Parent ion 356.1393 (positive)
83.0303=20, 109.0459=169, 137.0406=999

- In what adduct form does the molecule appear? [M+H]+
- Neutral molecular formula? C17H17F4N3O
- Major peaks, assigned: 137.0406 C8H6FO+
- Output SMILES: Cc1cc(C(=O)N2CCCC(c3ncc(C(F)(F)F)[nH]3)C2)ccc1F
- Instrument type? Bruker timsTOF Pro 2
- Which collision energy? 40 eV
- Collision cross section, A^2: 178.9
